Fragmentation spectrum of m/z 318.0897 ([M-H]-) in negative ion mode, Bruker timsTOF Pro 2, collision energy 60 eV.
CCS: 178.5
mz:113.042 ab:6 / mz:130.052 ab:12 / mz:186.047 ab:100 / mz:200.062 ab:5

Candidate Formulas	C15H14FN3O4 (+0.4 ppm), C7H19ClFN7O2S (-7.4 ppm), C9H23Cl2N5OS (-9.6 ppm), C11H24ClFNO2PS (+10.0 ppm); 62 CHNOPSFCl formulas within 10 ppm
Formula	C15H14FN3O4
Fragments	200.062 C11H7FN3-, 186.047 C10H5FN3-, 130.052 C5H8NO3-
Groups	carboxylic acid, amide, benzene ring, morpholine, pyrazole, aryl fluoride
Name	4-[3-(4-fluorophenyl)-1H-pyrazole-4-carbonyl]morpholine-2-carboxylic acid
Smiles	O=C(O)C1CN(C(=O)c2c[nH]nc2-c2ccc(F)cc2)CCO1
